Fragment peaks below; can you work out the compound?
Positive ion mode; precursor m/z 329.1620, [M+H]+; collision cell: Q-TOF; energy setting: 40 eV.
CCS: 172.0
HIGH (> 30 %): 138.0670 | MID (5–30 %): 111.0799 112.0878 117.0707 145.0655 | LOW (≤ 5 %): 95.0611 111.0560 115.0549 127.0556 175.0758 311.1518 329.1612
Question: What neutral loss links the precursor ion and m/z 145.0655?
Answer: C7H12N4O2
Question: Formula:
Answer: C17H20N4O3
Question: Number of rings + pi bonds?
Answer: 10
Question: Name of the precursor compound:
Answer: 4-[2-(1,3-dioxaindan-5-yl)pyrrolidine-1-carbonyl]-1,3-dimethyl-1H-pyrazol-5-amine
Question: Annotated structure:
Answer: Cc1nn(C)c(N)c1C(=O)N1CCCC1c1ccc2c(c1)OCO2
